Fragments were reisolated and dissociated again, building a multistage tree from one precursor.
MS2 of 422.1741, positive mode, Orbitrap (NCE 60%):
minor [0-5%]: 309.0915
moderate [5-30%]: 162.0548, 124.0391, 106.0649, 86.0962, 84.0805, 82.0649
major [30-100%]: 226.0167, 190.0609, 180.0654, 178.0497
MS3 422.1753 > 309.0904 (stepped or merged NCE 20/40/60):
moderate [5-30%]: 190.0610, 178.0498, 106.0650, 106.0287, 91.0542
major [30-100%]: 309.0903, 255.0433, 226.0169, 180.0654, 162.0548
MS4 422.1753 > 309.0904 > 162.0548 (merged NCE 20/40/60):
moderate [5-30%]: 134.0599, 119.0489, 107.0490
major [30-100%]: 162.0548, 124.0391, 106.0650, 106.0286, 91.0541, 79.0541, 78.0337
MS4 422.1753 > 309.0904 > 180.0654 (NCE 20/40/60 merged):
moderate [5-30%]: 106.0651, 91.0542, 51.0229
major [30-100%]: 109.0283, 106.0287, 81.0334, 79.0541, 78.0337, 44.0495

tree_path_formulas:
C20H28N3O5S+ -(C6H11NO)-> C14H17N2O4S+ -(C5H9NO2S)-> C9H8NO2+
- Precursor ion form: [M+H]+
- Molecular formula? C20H27N3O5S
- Structure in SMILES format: CC1Oc2ccc(S(=O)(=O)N3CCC(C(=O)NC4CCCC4)CC3)cc2NC1=O
